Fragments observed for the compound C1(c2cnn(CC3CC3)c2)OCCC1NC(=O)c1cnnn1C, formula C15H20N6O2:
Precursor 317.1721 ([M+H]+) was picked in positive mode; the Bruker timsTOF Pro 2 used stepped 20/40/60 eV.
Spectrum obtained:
{81.046, 21} <C4H5N2+>
{82.030, 57} <C4H4NO+>
{107.061, 21} <C6H7N2+>
{119.061, 30} <C7H7N2+>
{123.093, 34} <C7H11N2+>
{136.089, 31} <C7H10N3+>
{162.067, 21} <C8H8N3O+>
{190.135, 25} <C11H16N3+>
{191.119, 28} <C11H15N2O+>
{195.088, 76} <C8H11N4O2+>
{208.145, 101} <C11H18N3O+>
{234.125, 35} <C12H16N3O2+>
{245.115, 62} <C11H13N6O+>
{263.126, 291} <C11H15N6O2+>
{287.162, 60} <C14H19N6O+>
{289.167, 24}
{299.163, 171} <C15H19N6O+>
{317.173, 999} <C15H21N6O2+>
CCS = 183.7
